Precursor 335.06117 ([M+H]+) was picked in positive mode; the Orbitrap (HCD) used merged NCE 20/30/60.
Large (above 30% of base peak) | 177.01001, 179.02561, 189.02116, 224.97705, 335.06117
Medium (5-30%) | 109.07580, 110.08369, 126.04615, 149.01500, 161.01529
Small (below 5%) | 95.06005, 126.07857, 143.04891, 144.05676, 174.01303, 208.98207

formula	C16H15ClN2O2S
smiles	CCc1nc(C)cn1S(=O)(=O)c1ccc(Cl)c2ccccc12
